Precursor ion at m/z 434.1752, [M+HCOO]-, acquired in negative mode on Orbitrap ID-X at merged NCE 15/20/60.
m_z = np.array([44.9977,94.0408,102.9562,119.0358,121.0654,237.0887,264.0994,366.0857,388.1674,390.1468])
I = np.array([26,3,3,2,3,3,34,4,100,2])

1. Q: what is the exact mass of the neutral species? 389.1764
2. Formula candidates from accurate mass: C15H34Cl2N3O2P (+1.1 ppm), C21H20FN7 (+1.5 ppm), C11H27N5O10 (+3.1 ppm), C13H24FN9O2S (+3.2 ppm), C20H30ClF2NS (+3.7 ppm); 44 CHNOPSFCl formulas within 5 ppm
3. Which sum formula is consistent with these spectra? C21H20FN7
4. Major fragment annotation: 388.1674 C21H19FN7-, 264.0994 C13H10N7-, 237.0887 C12H9N6-
5. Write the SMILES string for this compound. c1(NC(C)c2ccc(F)cc2)cc(-c2cnn(C)c2)cc(Nc2cnccn2)n1
6. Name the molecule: ilginatinib
